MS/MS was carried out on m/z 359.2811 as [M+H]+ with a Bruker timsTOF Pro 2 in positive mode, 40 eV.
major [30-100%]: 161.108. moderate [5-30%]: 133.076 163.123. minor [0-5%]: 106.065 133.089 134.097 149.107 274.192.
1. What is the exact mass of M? 358.2733
2. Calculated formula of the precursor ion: C21H35N4O+
3. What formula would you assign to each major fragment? 163.123 C10H15N2+; 161.108 C10H13N2+; 133.076 C8H9N2+
4. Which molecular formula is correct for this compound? C21H34N4O
5. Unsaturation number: 7
6. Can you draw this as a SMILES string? CC(C)C1N(C)CC12CC(O)C(NCc1ccc(N3CCCC3)nc1)C2
